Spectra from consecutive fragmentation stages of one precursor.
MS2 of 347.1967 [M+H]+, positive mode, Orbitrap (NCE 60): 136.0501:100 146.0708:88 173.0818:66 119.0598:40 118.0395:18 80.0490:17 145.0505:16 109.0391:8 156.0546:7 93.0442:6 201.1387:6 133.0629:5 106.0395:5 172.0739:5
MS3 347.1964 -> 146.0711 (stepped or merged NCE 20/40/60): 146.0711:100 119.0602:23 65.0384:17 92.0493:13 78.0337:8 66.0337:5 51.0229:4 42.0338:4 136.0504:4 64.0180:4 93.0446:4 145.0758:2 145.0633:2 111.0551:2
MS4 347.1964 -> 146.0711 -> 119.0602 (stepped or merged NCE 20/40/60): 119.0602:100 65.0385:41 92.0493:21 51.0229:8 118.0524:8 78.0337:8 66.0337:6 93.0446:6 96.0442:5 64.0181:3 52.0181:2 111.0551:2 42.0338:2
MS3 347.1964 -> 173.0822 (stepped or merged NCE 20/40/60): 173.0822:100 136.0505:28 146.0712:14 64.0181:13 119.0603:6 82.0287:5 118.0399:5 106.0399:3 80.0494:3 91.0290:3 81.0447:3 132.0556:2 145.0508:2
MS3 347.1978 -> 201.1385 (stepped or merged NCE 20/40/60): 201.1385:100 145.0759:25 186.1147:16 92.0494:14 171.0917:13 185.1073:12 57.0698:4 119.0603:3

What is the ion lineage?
C20H23N6+ -(C12H15N3)-> C8H8N3+ -(CHN)-> C7H7N2+
C20H23N6+ -(C11H14N2)-> C9H9N4+
C20H23N6+ -(C7H6N4)-> C13H17N2+
- Give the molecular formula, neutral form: C20H22N6
- Annotated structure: CC(C)(C)c1nc2ccccc2n1C1CN(c2nccn3nccc23)C1
